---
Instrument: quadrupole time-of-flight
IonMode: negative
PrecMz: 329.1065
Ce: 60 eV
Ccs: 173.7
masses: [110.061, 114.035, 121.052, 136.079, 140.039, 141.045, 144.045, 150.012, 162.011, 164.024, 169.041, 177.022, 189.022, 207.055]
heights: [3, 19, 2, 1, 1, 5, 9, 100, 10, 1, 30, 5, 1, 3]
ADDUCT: [M-H]-
FORMULA: C18H19ClN2O2
SMILES: C(#C)C(NC(=O)Cc1c[nH]c2cccc(Cl)c12)C1CCOCC1
NAME: 2-(4-chloro-1H-indol-3-yl)-N-[1-(oxan-4-yl)prop-2-yn-1-yl]acetamide
